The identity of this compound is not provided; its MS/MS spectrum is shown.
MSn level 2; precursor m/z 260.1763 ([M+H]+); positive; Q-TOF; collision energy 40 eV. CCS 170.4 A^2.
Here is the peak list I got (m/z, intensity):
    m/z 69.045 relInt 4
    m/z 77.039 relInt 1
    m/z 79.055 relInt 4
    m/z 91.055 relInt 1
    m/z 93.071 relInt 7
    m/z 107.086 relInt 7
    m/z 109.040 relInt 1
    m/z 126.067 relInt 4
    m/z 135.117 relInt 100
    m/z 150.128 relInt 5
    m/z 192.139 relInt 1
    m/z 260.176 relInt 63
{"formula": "C15H21N3O", "smiles": "O=C(Cn1ccnc1)NC12CC3CC(CC(C3)C1)C2"}
